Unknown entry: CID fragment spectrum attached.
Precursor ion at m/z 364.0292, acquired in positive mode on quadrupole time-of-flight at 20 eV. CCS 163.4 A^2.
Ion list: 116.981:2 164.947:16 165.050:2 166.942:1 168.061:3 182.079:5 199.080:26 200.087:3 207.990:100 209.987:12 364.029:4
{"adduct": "[M+H]+", "neutral_mass": "363.0211", "precursor_ion": "C14H13F3NO3S2+", "fragments": "207.990 C6H7FNO2S2+, 199.080 C10H11F2NO+, 164.947 C4H2FO2S2+", "formula": "C14H12F3NO3S2", "rdbe": "8", "groups": "sulfonamide; benzene ring; morpholine; thiophene; aryl fluoride", "smiles": "O=S(=O)(c1sccc1F)N1CCOCC1c1cc(F)cc(F)c1"}
